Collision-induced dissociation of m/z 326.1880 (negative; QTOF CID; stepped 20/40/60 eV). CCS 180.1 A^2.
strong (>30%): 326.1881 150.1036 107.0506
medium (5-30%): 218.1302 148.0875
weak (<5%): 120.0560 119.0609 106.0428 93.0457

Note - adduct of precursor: [M-H]-. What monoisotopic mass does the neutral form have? 327.1947. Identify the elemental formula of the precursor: C19H24N3O2-. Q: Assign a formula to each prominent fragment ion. 150.1036 C8H12N3-; 148.0875 C8H10N3-; 107.0506 C7H7O-. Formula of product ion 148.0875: C8H10N3-. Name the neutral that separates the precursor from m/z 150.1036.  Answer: C11H12O2. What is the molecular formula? C19H25N3O2. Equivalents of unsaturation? 9. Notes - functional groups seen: amide, benzene ring, piperidine, imidazole. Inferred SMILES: CCC(Oc1ccccc1C)C(=O)N1CCCC(c2ncc[nH]2)C1.
